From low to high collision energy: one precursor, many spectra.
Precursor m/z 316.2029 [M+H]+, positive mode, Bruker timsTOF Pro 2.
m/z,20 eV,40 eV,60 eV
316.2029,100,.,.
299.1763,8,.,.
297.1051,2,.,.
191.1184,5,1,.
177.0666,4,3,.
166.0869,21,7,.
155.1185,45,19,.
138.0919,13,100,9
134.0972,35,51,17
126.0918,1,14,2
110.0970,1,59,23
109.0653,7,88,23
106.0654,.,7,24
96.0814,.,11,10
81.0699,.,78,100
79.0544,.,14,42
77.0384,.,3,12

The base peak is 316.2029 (C18H26N3O2+) when the collision energy is low and 81.0699 (C6H9+) when it is high.
Fragments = 166.0869 C9H12NO2+; 155.1185 C8H15N2O+; 138.0919 C8H12NO+; 134.0972 C9H12N+; 126.0918 C7H12NO+; 110.0970 C7H12N+; 109.0653 C7H9O+; 106.0654 C7H8N+
Formula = C18H25N3O2
Smiles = CC1Cc2ccccc2N1C(=O)CNC1CCCCC1C(N)=O
Name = 2-{[2-(2-methyl-2,3-dihydro-1H-indol-1-yl)-2-oxoethyl]amino}cyclohexane-1-carboxamide
